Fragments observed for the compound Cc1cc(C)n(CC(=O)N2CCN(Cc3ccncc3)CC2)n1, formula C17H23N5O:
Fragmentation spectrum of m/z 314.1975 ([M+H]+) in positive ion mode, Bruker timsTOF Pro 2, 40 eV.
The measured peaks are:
BIG PEAKS (30-100%): 109.077 [C6H9N2+] | MID-SIZE PEAKS (5-30%): 80.050 [C5H6N+]; 137.071 [C7H9N2O+]; 178.135 [C10H16N3+] | SMALL PEAKS (0-5%): 79.055; 82.065 [C5H8N+]; 92.050 [C6H6N+]; 106.066 [C7H8N+]; 133.077 [C8H9N2+]; 135.092 [C8H11N2+]; 147.092 [C9H11N2+]; 180.113 [C9H14N3O+]
